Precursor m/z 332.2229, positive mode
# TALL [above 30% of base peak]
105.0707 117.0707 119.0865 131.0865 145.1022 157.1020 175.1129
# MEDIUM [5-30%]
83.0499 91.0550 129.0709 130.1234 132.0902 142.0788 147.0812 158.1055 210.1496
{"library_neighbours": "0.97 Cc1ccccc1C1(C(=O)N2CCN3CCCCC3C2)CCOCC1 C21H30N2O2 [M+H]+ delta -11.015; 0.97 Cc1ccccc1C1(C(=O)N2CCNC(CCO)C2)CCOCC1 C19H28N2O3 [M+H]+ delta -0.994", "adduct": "[M+H]+", "formula": "C20H29NO3", "fragments": "157.1020 C12H13+; 131.0865 C10H11+; 105.0707 C8H9+", "rdbe": "7", "smiles": "COCC1(C)CCN(C(=O)C2(c3ccccc3C)CCOCC2)C1", "instrument": "Bruker timsTOF Pro 2", "collision_energy": "40 eV", "ccs": "172.9"}
